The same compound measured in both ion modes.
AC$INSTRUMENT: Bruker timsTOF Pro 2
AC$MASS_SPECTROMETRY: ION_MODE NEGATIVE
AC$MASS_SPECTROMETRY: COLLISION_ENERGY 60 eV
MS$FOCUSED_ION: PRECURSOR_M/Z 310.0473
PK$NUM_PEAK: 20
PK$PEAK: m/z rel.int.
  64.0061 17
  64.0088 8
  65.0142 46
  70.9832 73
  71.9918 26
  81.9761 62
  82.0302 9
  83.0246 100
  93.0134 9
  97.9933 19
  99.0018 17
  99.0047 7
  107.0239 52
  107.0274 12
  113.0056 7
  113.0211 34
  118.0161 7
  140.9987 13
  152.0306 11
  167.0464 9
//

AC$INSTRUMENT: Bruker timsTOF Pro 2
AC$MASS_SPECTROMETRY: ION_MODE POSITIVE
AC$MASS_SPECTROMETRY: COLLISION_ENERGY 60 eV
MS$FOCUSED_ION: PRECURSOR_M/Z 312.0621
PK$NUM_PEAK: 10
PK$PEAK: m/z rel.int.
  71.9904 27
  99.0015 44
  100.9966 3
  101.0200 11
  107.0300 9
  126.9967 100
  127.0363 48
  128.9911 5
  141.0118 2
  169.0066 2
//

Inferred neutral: 311.0546 from 310.0473 as [M-H]-, 311.0548 from 312.0621 as [M+H]+
Composition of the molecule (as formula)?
C13H11F2N3O2S
For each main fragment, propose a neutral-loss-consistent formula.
from the [M-H]- precursor, 113.0211 C6H3F2-; 99.0018 C3H3N2S-; 81.9761 C3NS-
Connectivity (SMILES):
CC(=O)Nc1nc(C(=O)NCc2cc(F)cc(F)c2)cs1
